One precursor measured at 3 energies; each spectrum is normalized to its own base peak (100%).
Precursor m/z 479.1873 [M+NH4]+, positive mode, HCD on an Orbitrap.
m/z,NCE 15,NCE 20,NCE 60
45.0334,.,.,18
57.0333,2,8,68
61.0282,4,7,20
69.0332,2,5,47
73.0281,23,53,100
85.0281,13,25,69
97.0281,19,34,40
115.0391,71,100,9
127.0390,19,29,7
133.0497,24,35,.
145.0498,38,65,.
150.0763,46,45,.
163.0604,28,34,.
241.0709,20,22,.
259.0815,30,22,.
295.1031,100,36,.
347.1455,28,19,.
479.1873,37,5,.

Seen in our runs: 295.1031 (C11H19O9+) tops the low-energy scan, 73.0281 (C3H5O2+) tops the high-energy scan.
Q: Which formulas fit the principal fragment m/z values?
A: 295.1031 C11H19O9+, 259.0815 C11H15O7+, 241.0709 C11H13O6+, 163.0604 C6H11O5+, 145.0498 C6H9O4+, 133.0497 C5H9O4+, 127.0390 C6H7O3+, 115.0391 C5H7O3+
Q: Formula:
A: C19H27NO12
Q: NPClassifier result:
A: Shikimates and Phenylpropanoids; Phenylethanoids (C6-C2)
Q: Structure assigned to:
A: Thalictricoside
Q: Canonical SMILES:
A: c1cc(OC2OC(COC3OCC(O)C(O)C3O)C(O)C(O)C2O)ccc1CC[N+](=O)[O-]
